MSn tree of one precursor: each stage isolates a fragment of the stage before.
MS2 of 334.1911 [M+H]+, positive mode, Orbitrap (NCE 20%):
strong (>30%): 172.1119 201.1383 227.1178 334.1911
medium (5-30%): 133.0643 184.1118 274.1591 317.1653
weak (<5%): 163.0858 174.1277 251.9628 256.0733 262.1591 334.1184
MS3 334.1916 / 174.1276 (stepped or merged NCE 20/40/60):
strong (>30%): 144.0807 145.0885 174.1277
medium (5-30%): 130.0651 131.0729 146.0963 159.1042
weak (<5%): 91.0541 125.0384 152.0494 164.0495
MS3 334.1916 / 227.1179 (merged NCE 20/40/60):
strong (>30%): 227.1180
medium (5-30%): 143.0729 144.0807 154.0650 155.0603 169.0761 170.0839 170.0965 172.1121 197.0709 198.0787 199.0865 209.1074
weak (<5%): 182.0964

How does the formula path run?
C21H24N3O+, minus C9H8N2O gives C12H16N+
C21H24N3O+, minus C7H9N gives C14H15N2O+
1. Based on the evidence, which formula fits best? C21H23N3O
2. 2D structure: CCn1cc2c3c(cccc31)CN(C(=O)NCc1ccccc1)CC2
